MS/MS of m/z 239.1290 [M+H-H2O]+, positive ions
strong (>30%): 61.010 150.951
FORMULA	C14H16N4O
RDBE	9
INSTRUMENT	Orbitrap ID-X
COLLISION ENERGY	30% (normalized)
